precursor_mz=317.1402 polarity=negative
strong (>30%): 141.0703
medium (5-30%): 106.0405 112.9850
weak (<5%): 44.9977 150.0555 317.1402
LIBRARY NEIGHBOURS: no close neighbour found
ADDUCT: [M-H]-
CANDIDATE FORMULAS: C13H25F3O3S (-0.5 ppm), C9H16F2N10O (-0.6 ppm), C19H18N4O (-1.8 ppm), C14H18F4N4 (+2.3 ppm), C8H23FN6O4S (-3.4 ppm); 20 CHNOPSFCl formulas within 5 ppm
FORMULA: C19H18N4O
RDBE: 13
SMILES: O=C(Cc1cccc2ccccc12)NCCn1ccn2nccc12
INSTRUMENT: Orbitrap ID-X
COLLISION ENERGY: stepped or merged NCE 20/30/60
